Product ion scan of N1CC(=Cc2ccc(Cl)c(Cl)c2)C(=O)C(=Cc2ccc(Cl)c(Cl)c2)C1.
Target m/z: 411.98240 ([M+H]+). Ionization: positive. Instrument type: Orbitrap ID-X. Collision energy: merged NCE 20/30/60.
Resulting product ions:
mz,intensity,formula
136.00743,104,C8H5Cl+
150.02307,222,C9H7Cl+
158.97628,999,
162.02293,93,C10H7Cl+
170.97649,463,C8H5Cl2+
173.98736,137,
182.97675,257,C9H5Cl2+
198.97144,457,C9H5Cl2O+
210.97148,181,C10H5Cl2O+
227.99822,105,C10H8Cl2NO+
253.00587,223,C12H9Cl2NO+
411.98358,126,C19H14Cl4NO+
